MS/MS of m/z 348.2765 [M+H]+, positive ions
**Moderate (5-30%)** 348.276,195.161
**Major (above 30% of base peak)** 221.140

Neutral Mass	347.2685
Formula	C19H33N5O
Smiles	C1CCCCn2c1nnc2CCCNC(=O)NC1CCCC(C)CC1
Name	1-(4-methylcycloheptyl)-3-(3-{5H,6H,7H,8H,9H-[1,2,4]triazolo[4,3-a]azepin-3-yl}propyl)urea
Instrument	Bruker timsTOF Pro 2
Collision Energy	20 eV
Ccs	196.1
